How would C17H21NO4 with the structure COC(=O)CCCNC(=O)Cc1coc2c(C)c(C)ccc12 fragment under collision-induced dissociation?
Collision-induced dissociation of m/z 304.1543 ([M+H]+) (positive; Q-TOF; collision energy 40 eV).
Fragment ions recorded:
86.0601:37,91.0545:7,101.0599:14,115.0545:3,116.0623:6,129.0702:2,131.0861:11,159.0811:100,187.0761:4
CCS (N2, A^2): 174.2
